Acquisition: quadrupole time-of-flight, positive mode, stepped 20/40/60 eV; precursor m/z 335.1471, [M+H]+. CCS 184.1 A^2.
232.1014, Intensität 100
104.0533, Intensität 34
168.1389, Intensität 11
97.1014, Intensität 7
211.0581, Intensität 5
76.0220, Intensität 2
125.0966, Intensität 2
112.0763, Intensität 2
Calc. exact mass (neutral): 334.1385. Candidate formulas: C12H23N4O5P (-2.3 ppm), C14H26N2O3S2 (+4.0 ppm), C12H15FN10O (-4.8 ppm), C15H19FN6S (+6.7 ppm), C14H20F6O2 (+9.2 ppm); 58 CHNOPSFCl formulas within 10 ppm. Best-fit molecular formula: C14H26N2O3S2. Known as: 2-(3,3-dimethylcyclobutyl)-N-[2-(thiomorpholine-4-sulfonyl)ethyl]acetamide. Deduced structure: CC1(C)CC(CC(=O)NCCS(=O)(=O)N2CCSCC2)C1.
